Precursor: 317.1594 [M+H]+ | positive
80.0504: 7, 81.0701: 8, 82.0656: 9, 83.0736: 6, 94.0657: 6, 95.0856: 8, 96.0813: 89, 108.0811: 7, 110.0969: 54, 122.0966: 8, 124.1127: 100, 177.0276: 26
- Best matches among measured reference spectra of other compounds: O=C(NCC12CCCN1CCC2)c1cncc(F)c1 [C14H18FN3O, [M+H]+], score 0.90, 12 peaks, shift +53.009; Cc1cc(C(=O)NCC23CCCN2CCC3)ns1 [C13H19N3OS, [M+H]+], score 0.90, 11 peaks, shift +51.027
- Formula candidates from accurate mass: C9H25FN6OS2 (+1.9 ppm), C14H19F3N4O (+3.3 ppm), C15H28Cl2F2 (-4.7 ppm), C19H24O2S (+7.7 ppm); 38 CHNOPSFCl formulas within 10 ppm
- Empirical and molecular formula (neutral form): C14H19F3N4O
- Give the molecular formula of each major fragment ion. 124.1127 C8H14N+; 110.0969 C7H12N+; 96.0813 C6H10N+
- Does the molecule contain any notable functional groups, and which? amide, tertiary amine, pyrrolidine, pyrazole, trifluoromethyl
- What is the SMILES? Cn1nc(C(F)(F)F)cc1C(=O)NCC12CCCN1CCC2
- Which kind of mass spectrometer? Bruker timsTOF Pro 2
- CE: 60 eV
- Collision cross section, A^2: 173.2
